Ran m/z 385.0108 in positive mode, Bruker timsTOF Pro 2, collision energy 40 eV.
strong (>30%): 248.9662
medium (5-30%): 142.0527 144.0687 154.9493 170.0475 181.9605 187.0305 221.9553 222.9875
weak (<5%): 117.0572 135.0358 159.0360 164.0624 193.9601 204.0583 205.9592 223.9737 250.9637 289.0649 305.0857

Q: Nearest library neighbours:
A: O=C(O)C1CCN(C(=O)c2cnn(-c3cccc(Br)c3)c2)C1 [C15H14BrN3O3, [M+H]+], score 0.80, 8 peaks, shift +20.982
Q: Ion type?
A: [M+H]+
Q: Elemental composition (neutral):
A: C17H10BrFN4O
Q: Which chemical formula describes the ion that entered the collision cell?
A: C17H11BrFN4O+
Q: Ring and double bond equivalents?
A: 14
Q: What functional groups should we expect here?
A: amide, nitrile, benzene ring, pyrazole, aryl fluoride, aryl bromide
Q: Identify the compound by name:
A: 1-(3-bromophenyl)-N-(2-cyano-4-fluorophenyl)-1H-pyrazole-4-carboxamide
Q: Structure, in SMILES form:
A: N#Cc1cc(F)ccc1NC(=O)c1cnn(-c2cccc(Br)c2)c1
